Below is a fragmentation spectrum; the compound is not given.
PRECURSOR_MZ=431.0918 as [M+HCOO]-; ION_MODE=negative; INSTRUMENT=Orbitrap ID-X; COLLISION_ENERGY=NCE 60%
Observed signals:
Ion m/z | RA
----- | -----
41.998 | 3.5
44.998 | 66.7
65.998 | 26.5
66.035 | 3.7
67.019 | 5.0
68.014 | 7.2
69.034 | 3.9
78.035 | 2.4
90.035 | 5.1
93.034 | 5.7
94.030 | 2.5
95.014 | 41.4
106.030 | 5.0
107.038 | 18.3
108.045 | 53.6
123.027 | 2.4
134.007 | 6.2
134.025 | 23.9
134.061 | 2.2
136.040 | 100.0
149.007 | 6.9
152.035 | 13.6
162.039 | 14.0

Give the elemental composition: C19H18N2O5S. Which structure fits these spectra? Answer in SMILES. CSc1ccccc1C(=O)NCC1CN(c2ccc3c(c2)OCO3)C(=O)O1.
